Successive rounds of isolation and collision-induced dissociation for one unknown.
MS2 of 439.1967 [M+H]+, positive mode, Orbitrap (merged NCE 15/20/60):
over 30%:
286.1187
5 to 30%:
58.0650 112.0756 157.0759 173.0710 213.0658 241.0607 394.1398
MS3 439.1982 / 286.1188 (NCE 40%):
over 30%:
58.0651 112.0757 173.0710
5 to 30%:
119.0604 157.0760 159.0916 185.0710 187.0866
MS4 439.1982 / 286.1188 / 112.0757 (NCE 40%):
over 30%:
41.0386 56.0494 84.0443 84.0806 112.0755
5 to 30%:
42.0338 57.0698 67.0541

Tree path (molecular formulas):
C23H27N4O5+, minus C8H11NO2 gives C15H16N3O3+, minus C9H6N2O2 gives C6H10NO+
FORMULA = C23H26N4O5
SMILES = CCNC(=O)CCc1nc2ccccc2n(CC(=O)Nc2cc(OC)cc(OC)c2)c1=O
NAME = 3-(4-{[(3,5-DIMETHOXYPHENYL)CARBAMOYL]METHYL}-3-OXO-3,4-DIHYDROQUINOXALIN-2-YL)-N-ETHYLPROPANAMIDE
